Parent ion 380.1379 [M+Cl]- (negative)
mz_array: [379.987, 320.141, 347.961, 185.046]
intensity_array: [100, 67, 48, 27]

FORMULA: C18H23N3O4
INSTRUMENT: Orbitrap ID-X
COLLISION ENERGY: 30% (normalized)
